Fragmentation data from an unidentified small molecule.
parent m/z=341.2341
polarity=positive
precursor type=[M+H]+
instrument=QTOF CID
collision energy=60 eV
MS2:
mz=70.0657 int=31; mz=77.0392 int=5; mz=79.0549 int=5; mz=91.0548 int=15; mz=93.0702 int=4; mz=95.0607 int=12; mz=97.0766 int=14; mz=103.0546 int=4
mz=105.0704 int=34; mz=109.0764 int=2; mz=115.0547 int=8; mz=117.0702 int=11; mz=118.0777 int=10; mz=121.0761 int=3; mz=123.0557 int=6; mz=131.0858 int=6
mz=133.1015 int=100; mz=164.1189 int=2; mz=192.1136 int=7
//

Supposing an [M+H]+ ion, M works out to 341.2341 - 1.0073 = 340.2268 Da.
For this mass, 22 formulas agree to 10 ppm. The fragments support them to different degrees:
C20H28N4O +1.5 ppm, 98%
C17H29FN4O2 -1.9 ppm, 95%
C17H32N4OS -8.4 ppm, 95%
Parsimony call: C20H28N4O (+1.5 ppm, RDBE 9) beats C17H29FN4O2, which covers the fragments equally but needs more heteroatom kinds.
Product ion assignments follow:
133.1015 C10H13+, loss of C10H16N4O
118.0777 C9H10+, loss of C11H19N4O
117.0702 C9H9+, loss of C11H20N4O
115.0547 C9H7+, loss of C11H22N4O
105.0704 C8H9+, loss of C12H20N4O
97.0766 C5H9N2+, loss of C15H20N2O
95.0607 C5H7N2+, loss of C15H22N2O
91.0548 C7H7+, loss of C13H22N4O; benzyl/tropylium
70.0657 C4H8N+, loss of C16H21N3O; pyrrolinium (proline/pyrrolidine immonium)
Proposed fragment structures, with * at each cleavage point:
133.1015 *Cc1c(C)cc(C)cc1C
118.0777 *c1c(C)cc(C)cc1C
117.0702 *c1c(C)cc(C)cc1C
97.0766 *Cc1ccnn1C
Structure: Cc1cc(C)c(CNC(=O)N2CCCC2Cc2ccnn2C)c(C)c1 (C20H28N4O).
